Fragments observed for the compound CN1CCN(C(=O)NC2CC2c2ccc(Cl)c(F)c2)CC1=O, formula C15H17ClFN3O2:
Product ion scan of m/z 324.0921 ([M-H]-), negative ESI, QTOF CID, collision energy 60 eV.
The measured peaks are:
30-100%: 108.9848 [C6H2Cl-]	128.9913 [C6H3ClF-]
5-30%: 109.0468 [C7H6F-]	111.0561 [C5H7N2O-]	143.0073 [C7H5ClF-]	154.0270	166.0620 [C7H8N3O2-]
0-5%: 70.0301 [C3H4NO-]	107.0374	109.0419	167.0129	174.0346	210.0119
CCS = 178.2
